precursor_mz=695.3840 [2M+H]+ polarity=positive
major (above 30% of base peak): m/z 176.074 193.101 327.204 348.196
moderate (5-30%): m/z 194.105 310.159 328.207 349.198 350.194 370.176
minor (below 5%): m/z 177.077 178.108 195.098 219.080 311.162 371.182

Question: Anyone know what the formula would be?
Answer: C15H29N3O4S
Question: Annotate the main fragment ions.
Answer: 176.074 C7H14NO2S+
Question: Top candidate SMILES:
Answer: C(NC(=O)NC1CCC(CO)CC1)C1CCN(S(C)(=O)=O)CC1
Question: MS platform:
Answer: Bruker timsTOF Pro 2
Question: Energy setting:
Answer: stepped 20/40/60 eV
Question: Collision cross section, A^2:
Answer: 264.4
